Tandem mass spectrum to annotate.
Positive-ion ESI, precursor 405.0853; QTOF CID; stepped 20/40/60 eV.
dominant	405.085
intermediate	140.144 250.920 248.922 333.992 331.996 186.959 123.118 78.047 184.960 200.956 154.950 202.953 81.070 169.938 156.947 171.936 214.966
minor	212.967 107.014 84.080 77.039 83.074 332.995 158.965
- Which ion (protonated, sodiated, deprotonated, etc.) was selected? [M+H]+
- Give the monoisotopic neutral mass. 404.0769
- Fragment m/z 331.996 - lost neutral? C4H11N
- Based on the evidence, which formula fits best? C16H25BrN2O3S
- Note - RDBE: 5
- Which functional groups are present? methoxy; secondary amine; sulfonamide; benzene ring; piperidine; aryl bromide
- Write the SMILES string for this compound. COc1cc(S(=O)(=O)NC2CC(C)(C)NC(C)(C)C2)ccc1Br
